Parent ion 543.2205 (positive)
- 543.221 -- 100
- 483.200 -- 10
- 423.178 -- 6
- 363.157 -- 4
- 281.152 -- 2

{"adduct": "[M+Na]+", "formula": "C27H36O10", "fragments": "483.200 C25H32NaO8+; 423.178 C23H28NaO6+; 363.157 C21H24NaO4+", "groups": "ester, phenol, alcohol, methoxy, benzene ring", "smiles": "COC(=O)C1(C)C(OC(C)=O)CC(OC(C)=O)C2(C)c3c(O)cc(C(C)C)cc3C(O)C(OC(C)=O)C12", "instrument": "Orbitrap ID-X", "collision_energy": "20% (normalized)"}
